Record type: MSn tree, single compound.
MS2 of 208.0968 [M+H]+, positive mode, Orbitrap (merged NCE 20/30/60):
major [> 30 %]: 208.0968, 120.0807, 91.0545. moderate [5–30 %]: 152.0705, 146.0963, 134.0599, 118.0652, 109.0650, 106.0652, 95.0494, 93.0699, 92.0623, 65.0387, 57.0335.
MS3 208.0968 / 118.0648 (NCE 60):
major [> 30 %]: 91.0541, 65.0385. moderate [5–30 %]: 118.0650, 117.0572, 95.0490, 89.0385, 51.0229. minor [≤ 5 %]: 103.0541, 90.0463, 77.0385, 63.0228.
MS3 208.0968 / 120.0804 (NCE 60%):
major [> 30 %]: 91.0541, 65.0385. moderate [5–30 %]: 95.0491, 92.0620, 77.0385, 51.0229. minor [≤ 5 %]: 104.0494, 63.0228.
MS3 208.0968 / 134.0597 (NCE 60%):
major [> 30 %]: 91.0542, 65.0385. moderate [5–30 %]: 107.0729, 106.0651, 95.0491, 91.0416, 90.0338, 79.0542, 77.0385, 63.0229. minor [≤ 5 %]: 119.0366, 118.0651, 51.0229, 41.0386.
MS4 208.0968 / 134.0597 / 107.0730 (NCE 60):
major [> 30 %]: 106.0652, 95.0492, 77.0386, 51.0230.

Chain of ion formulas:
C11H14NO3+, minus C3H6O3 gives C8H8N+
C11H14NO3+, minus C3H4O3 gives C8H10N+
C11H14NO3+, minus C3H6O2 gives C8H8NO+
1. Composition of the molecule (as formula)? C11H13NO3
2. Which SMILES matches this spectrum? Cc1cccc(N2CC(CO)OC2=O)c1
3. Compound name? Toloxatone
